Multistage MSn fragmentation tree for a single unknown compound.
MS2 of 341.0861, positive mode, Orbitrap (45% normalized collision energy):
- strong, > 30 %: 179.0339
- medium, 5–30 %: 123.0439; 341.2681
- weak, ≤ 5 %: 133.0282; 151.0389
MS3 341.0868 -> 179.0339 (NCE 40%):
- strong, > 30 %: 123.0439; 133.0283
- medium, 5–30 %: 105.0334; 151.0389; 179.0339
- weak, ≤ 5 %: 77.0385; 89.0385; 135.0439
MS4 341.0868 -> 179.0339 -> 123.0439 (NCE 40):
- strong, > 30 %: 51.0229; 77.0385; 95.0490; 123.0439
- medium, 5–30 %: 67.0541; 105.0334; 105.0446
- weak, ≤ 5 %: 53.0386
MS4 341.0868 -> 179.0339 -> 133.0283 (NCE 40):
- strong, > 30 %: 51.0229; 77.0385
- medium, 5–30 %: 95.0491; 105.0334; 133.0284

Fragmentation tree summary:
C15H17O9+ -(C6H10O5)-> C9H7O4+ -(C2O2)-> C7H7O2+
C15H17O9+ -(C6H10O5)-> C9H7O4+ -(CH2O2)-> C8H5O2+
adduct: [M+H]+
formula: C15H16O9
class: Phenylpropanoids and polyketides / Coumarins and derivatives
np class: Shikimates and Phenylpropanoids; Coumarins; Simple coumarins
smiles: O=c1ccc2cc(O)c(OC3OC(CO)C(O)C(O)C3O)cc2o1
name: Cichoriin
